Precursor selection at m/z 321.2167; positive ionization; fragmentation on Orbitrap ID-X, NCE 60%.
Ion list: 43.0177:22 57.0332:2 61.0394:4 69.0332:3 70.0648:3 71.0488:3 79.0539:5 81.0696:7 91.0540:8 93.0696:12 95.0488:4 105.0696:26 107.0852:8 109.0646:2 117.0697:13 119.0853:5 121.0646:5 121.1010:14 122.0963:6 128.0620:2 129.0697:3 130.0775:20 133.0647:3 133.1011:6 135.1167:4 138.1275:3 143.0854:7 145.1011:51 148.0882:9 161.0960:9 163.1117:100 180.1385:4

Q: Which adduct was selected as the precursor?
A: [M+H]+
Q: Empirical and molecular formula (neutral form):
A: C18H28N2O3
Q: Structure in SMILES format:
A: Cc1cc2c(o1)CC(C)(C)CC2NC(=O)NC1CCC(O)CC1
